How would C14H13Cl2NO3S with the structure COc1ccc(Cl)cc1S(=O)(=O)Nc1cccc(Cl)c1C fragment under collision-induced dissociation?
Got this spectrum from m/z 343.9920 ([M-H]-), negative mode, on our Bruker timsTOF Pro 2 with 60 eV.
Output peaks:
INTENSE, 30-100% at m/z 111.0011 [C6H4Cl-] 125.9876 141.9826.
MODERATE, 5-30% at m/z 140.0244 140.0280 [C7H7ClN-] 228.0219 263.9982.
FAINT, 0-5% at m/z 228.0292.
CCS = 170.7
